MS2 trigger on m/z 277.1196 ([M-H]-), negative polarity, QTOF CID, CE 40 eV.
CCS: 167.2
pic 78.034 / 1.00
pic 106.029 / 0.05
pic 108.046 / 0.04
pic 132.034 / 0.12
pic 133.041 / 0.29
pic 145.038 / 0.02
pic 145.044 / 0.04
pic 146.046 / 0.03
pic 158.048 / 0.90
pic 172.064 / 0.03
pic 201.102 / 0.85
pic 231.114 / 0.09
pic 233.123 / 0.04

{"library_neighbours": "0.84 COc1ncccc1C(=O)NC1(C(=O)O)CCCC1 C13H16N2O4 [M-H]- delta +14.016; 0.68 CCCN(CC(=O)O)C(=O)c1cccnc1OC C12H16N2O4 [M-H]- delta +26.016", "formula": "C14H18N2O4", "fragments": "201.102 C12H13N2O-, 133.041 C7H5N2O-, 78.034 C5H4N-", "smiles": "COc1ncccc1C(=O)NC1(C(=O)O)CCCCC1", "name": "1-(2-methoxypyridine-3-amido)cyclohexane-1-carboxylic acid"}
